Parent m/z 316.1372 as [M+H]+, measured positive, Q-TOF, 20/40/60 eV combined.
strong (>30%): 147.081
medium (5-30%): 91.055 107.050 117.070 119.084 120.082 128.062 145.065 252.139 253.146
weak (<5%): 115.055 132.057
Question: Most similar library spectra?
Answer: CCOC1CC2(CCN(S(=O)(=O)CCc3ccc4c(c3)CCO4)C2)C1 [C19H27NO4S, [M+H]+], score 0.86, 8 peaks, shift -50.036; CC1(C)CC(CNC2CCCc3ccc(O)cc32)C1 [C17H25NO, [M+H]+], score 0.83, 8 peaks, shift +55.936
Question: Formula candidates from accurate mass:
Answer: C12H27Cl2N3S (-1.1 ppm), C18H21NO2S (+2.0 ppm), C12H23F2NO4S (-5.3 ppm), C11H18FN7OS (+6.9 ppm), C12H26ClNO4S (+8.9 ppm); 41 CHNOPSFCl formulas within 10 ppm
Question: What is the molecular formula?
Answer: C18H21NO2S
Question: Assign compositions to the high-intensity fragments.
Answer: 147.081 C10H11O+, 145.065 C10H9O+, 91.055 C7H7+
Question: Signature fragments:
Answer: 107.050 = hydroxybenzyl, 91.055 = benzyl/tropylium
Question: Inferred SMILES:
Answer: CS(=O)Cc1cccc(NCCc2ccc3c(c2)CCO3)c1
